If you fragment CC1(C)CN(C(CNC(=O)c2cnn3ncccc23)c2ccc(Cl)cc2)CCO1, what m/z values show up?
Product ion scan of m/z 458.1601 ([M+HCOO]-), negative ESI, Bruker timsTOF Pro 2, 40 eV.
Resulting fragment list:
mass/charge	rel. int.	annotation
118.040	90	C6H4N3-
119.039	5
152.027	100	C8H7ClN-
153.039	3
161.046	14	C7H5N4O-
174.055	8
238.100	45	C13H17ClNO-
412.154	75	C21H23ClN5O2-
